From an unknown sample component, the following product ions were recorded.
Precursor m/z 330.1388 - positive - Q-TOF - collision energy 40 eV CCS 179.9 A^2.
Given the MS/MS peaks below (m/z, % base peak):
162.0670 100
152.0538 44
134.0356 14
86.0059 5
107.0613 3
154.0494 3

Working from [M+H]+: M = 330.1388 - 1.0073 = 329.1315 Da.
10 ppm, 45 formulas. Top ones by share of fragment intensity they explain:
C16H19N5OS +1.5 ppm, 98%
C13H20FN5O2S -2.0 ppm, 100%
C10H21F2N5O3S -5.4 ppm, 100%
C11H19F4N5S +5.5 ppm, 100%
C13H23N5OS2 -8.7 ppm, 100%
Product-ion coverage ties C16H19N5OS with C11H19F4N5S; formula assigned as C16H19N5OS (+1.5 ppm, RDBE 10).
Breaking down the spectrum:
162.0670 C8H8N3O+, loss of C8H12N2S
152.0538 C8H10NS+, loss of C8H10N4O
134.0356 C6H4N3O+, loss of C10H16N2S
86.0059 C3H4NS+, loss of C13H16N4O
The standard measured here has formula C16H19N5OS and structure n1ccsc1C1(NC(=O)Nc2cnc(C3CC3)nc2)CCCC1.
